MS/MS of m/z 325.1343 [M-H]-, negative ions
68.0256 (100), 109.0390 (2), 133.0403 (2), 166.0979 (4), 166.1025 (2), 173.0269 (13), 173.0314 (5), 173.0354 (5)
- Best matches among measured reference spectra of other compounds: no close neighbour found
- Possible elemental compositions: C12H16F2N8O (+0.2 ppm), C14H22N4O3S (+1.0 ppm), C12H21F3N4OS (+8.5 ppm); 42 CHNOPSFCl formulas within 10 ppm
- Deduce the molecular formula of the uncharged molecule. C14H22N4O3S
- Which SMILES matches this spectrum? O=C(CS(=O)(=O)C1CCCC1)N1CCCC(n2cncn2)C1
- Which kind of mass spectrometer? Bruker timsTOF Pro 2
- Which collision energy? 40 eV
- CCS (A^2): 177.6
